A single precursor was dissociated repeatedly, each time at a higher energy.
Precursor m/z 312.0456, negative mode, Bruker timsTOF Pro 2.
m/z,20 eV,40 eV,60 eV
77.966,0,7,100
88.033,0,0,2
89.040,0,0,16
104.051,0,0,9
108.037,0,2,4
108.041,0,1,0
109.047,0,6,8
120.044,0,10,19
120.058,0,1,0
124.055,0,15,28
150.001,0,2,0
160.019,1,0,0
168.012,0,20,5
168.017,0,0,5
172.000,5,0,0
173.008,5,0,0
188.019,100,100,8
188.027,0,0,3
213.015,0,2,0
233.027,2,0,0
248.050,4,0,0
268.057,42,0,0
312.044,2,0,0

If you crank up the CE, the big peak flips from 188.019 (C7H7FNO2S-) to 77.966 (NO2S-).
Q: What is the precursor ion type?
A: [M-H]-
Q: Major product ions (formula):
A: 268.057 C11H11FN3O2S-, 188.019 C7H7FNO2S-, 168.012 C7H6NO2S-, 89.040 C7H5-, 77.966 NO2S-
Q: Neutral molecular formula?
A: C12H12FN3O4S
Q: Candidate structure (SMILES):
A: Cc1cccc(S(=O)(=O)Nc2cc(C(=O)O)n(C)n2)c1F
